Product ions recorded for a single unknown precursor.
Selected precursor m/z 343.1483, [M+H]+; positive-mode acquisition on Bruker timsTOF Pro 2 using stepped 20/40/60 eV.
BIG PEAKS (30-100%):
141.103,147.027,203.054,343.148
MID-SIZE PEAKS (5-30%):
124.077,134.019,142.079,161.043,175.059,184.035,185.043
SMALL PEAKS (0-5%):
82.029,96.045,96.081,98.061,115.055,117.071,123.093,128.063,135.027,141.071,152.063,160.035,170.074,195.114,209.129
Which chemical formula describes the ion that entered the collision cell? C19H23N2O2S+
State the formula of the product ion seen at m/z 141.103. C7H13N2O+
Which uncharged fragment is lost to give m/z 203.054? C7H12N2O
Empirical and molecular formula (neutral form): C19H22N2O2S
What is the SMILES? O=C1NCC2C1CCCN2C(=O)CCCc1csc2ccccc12
Identify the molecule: rac-(4aR,7aS)-1-[4-(1-benzothiophen-3-yl)butanoyl]-octahydro-1H-pyrrolo[3,4-b]pyridin-5-one
